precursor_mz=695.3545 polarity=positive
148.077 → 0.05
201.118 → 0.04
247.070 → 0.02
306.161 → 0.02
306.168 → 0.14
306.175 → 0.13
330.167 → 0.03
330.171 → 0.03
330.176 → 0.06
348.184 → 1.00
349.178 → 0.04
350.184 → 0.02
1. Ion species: [2M+H]+
2. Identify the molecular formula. C20H21N5O
3. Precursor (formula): C40H43N10O2+
4. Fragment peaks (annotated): 348.184 C20H22N5O+, 330.171 C20H20N5+, 148.077 C9H10NO+
5. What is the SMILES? CC(=O)Nc1cccc(CN2CCn3c(nnc3-c3ccccc3)C2)c1
6. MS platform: Bruker timsTOF Pro 2
7. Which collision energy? 60 eV
8. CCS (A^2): 262.6
